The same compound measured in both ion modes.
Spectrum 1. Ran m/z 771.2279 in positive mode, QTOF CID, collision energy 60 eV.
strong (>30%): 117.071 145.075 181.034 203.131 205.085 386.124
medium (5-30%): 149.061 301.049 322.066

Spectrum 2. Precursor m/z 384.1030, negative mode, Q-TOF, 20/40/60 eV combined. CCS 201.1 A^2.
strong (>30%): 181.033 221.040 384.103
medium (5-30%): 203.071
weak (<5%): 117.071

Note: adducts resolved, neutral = 385.1103 from 771.2279 as [2M+H]+, 385.1103 from 384.1030 as [M-H]-.
- What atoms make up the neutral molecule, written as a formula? C19H19N3O4S
- Formula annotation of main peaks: from the [2M+H]+ precursor, 145.075 C9H9N2+, 117.071 C9H9+
- Candidate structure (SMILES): CCOc1ccc(-c2nnc(NS(=O)(=O)c3ccc4c(c3)CCC4)o2)cc1
- Molecule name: N-[5-(4-ethoxyphenyl)-1,3,4-oxadiazol-2-yl]-2,3-dihydro-1H-indene-5-sulfonamide
